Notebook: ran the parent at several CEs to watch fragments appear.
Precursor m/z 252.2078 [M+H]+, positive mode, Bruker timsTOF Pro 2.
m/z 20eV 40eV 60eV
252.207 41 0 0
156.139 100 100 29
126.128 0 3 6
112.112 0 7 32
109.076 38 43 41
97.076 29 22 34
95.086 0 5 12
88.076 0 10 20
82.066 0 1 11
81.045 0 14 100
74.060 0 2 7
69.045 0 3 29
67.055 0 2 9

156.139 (C9H18NO+) rules the low-energy spectrum, and 81.045 (C4H5N2+) rules the high-energy one.
Fragments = 156.139 C9H18NO+; 112.112 C7H14N+; 109.076 C6H9N2+; 97.076 C5H9N2+; 95.086 C7H11+; 88.076 C4H10NO+; 82.066 C5H8N+; 81.045 C4H5N2+
Formula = C14H25N3O
Smiles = CCn1ccnc1CN1CC(C)(C)CCC1CO
